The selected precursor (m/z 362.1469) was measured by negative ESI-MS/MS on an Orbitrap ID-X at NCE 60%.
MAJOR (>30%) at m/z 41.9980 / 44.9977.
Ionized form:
[M+HCOO]-
Monoisotopic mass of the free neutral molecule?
317.1488
State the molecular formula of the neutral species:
C15H19N5O3
Precursor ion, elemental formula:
C16H20N5O5-
Annotate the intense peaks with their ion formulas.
41.9980 CNO-
functional_groups:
amide, pyridine, morpholine
Can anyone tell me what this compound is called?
3-[2-(MORPHOLIN-4-YL)PYRIDIN-4-YL]-N-(PROPAN-2-YL)-1,2,4-OXADIAZOLE-5-CARBOXAMIDE
Resolved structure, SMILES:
CC(C)NC(=O)c1nc(-c2ccnc(N3CCOCC3)c2)no1
